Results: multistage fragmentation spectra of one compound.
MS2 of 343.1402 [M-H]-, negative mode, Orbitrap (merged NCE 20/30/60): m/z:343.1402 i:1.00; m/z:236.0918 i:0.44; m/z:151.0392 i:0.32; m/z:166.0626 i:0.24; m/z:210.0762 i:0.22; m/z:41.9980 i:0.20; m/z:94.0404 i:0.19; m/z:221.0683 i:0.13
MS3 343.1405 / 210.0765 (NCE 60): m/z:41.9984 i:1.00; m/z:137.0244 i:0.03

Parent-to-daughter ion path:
C17H19N4O4-, minus C7H7N3 gives C10H12NO4-
1. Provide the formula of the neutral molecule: C17H20N4O4
2. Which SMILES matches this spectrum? COc1cc(C(=O)NC2CN(c3cnccn3)C2)cc(OC)c1OC
